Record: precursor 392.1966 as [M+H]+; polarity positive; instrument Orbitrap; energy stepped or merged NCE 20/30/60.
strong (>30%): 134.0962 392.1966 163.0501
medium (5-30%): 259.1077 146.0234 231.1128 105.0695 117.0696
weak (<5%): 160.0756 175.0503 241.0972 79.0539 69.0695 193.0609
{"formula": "C23H25N3O3", "smiles": "O=C(CCCCCn1c(=O)[nH]c2ccccc2c1=O)N1CCc2ccccc2C1"}
